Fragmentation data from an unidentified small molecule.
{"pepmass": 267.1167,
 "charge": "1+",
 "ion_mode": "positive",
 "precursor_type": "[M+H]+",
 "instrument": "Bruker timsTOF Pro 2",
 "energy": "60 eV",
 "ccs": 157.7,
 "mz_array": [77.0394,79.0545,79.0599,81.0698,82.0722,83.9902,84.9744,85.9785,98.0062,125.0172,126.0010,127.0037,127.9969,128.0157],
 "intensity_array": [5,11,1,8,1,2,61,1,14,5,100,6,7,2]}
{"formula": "C13H18N2O2S", "groups": "amide; morpholine", "smiles": "Cc1nscc1C(=O)N1CCOCC12CCCC2"}
